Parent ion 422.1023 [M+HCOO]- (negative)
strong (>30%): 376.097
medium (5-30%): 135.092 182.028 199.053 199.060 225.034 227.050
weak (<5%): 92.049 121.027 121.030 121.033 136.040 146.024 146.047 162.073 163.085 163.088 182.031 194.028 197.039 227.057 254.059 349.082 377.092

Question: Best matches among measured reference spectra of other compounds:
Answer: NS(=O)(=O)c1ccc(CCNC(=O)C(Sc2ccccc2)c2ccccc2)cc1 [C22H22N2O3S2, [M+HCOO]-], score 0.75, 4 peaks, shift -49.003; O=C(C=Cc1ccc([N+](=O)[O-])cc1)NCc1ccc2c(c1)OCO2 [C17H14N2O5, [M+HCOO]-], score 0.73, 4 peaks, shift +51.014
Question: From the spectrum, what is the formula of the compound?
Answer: C17H19N3O5S
Question: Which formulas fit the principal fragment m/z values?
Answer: 376.097 C17H18N3O5S-; 225.034 C9H9N2O3S-; 182.028 C8H8NO2S-
Question: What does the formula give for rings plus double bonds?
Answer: 10
Question: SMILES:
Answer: C(=O)(NCc1ccc2c(c1)OCO2)NC(C)c1cccc(S(N)(=O)=O)c1
Question: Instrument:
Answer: Bruker timsTOF Pro 2
Question: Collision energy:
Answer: stepped 20/40/60 eV
Question: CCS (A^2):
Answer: 188.8
